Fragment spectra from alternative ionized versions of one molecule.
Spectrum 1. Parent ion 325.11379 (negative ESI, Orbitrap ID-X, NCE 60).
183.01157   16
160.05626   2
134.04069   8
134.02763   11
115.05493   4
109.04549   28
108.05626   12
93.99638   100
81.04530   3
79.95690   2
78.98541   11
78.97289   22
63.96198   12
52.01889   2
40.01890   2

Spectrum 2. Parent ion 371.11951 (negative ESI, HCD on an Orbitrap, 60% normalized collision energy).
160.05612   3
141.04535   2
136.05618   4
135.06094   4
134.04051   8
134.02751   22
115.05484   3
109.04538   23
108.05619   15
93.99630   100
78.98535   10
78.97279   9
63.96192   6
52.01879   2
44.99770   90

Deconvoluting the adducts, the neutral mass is 326.1211 from 325.11379 as [M-H]-, 326.1213 from 371.11951 as [M+HCOO]-.
- Which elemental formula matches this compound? C14H19FN4O2S
- Annotate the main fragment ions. from the [M+HCOO]- precursor, 134.02751 C4H8NO2S-, 109.04538 C7H6F-, 108.05619 C5H6N3-, 93.99630 CH4NO2S-, 78.98535 CH3O2S-
- Write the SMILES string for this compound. c1(Cn2cc(C(C)(C)NS(C)(=O)=O)nn2)ccc(F)cc1C
